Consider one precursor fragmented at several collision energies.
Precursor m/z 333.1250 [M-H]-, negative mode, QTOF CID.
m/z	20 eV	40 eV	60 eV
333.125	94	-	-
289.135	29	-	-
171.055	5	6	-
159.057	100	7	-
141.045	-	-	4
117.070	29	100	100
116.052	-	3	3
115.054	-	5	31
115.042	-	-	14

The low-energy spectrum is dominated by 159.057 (C9H7N2O-), the high-energy spectrum by 117.070 (C9H9-).
Q: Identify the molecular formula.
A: C20H18N2O3
Q: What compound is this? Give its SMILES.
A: N#CCc1cccc(C(=O)N2CC(C(=O)O)C(c3ccccc3)C2)c1
